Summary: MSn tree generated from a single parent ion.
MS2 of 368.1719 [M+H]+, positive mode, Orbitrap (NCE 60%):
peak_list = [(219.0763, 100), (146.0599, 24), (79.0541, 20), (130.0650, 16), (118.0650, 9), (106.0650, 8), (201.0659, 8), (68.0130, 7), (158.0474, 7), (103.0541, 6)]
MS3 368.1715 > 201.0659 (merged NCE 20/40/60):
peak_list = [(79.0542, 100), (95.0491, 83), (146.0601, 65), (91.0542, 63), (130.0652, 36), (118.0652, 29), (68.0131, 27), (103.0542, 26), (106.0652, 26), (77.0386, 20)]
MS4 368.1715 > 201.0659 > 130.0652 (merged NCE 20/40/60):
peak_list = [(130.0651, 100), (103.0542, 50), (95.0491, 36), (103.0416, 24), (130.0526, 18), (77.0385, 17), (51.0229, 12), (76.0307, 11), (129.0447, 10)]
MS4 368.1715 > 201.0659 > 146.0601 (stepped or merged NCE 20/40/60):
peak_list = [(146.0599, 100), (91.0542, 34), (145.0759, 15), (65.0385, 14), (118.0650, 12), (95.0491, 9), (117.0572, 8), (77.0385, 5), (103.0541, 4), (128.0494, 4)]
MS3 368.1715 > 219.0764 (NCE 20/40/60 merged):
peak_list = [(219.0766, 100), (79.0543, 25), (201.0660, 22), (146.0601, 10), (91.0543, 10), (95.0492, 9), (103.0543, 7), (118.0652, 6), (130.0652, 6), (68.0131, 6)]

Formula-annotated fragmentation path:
C19H22N5O3+ -(C8H13N3O)-> C11H9N2O2+ -(C2HNO)-> C9H8NO+
Q: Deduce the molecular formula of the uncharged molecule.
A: C19H21N5O3
Q: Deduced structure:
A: Cc1ccc(-n2[nH]c(C(=O)N3CCC(c4nc(C)no4)CC3)cc2=O)cc1
